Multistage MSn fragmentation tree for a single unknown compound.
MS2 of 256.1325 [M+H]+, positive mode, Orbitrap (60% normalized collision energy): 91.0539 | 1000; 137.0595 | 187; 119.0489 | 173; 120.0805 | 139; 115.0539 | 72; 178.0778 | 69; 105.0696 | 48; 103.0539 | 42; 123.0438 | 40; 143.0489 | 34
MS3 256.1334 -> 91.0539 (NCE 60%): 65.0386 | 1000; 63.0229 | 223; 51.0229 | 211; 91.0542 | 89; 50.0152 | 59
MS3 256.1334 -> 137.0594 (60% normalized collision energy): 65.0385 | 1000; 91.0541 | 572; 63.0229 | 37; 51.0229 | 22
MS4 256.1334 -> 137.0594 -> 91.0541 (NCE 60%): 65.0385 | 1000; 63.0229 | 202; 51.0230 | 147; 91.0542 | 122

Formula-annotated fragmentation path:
C16H18NO2+ -(C9H11NO2)-> C7H7+
C16H18NO2+ -(C8H9N)-> C8H9O2+ -(CH2O2)-> C7H7+
Formula: C16H17NO2
Class: Benzazepines
Smiles: Oc1cc2c(cc1O)C(c1ccccc1)CNCC2
